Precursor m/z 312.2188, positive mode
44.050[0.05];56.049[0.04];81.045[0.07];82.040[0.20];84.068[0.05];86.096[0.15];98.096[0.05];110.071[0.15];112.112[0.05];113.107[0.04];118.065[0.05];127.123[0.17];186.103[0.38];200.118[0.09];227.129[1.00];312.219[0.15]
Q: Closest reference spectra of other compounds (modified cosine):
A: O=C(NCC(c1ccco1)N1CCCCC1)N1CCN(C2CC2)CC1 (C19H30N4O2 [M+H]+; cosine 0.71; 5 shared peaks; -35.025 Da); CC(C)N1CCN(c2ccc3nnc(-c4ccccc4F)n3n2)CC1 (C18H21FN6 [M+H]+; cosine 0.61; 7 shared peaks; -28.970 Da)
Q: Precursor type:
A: [M+H]+
Q: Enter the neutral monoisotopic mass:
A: 311.2110
Q: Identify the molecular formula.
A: C18H25N5
Q: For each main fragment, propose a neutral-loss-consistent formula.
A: 227.129 C13H15N4+, 186.103 C11H12N3+, 127.123 C7H15N2+, 86.096 C5H12N+, 81.045 C4H5N2+
Q: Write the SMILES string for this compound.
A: C1CN(c2nc(-c3cccc(C)c3)nnc2C)CCN1CCC
Q: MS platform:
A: Orbitrap ID-X
Q: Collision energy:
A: 45% (normalized)
